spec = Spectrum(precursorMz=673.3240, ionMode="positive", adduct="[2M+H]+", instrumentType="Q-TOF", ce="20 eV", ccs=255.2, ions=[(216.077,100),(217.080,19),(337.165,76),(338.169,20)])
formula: C19H20N4O2
smiles: CCc1ccccc1NC(=O)CN(C)C(=O)c1ccc2[nH]cnc2c1
name: 2-[1-(1H-1,3-benzodiazol-5-yl)-N-methylformamido]-N-(2-ethylphenyl)acetamide
